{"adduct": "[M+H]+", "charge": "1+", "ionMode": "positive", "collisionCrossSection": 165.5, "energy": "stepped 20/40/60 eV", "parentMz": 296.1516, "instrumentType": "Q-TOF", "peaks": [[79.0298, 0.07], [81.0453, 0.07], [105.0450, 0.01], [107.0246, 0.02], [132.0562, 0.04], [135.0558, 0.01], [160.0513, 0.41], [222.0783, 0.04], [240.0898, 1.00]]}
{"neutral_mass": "295.1433", "candidate_formulas": "C13H26FNOS2 (+1.1 ppm), C14H22N3O2P (-2.2 ppm), C16H17N5O (+3.4 ppm); 20 CHNOPSFCl formulas within 10 ppm", "formula": "C16H17N5O", "precursor_ion": "C16H18N5O+", "name": "N-(1-tert-butyl-1H-1,3-benzodiazol-2-yl)pyrazine-2-carboxamide", "smiles": "CC(C)(C)n1c(NC(=O)c2cnccn2)nc2ccccc21"}
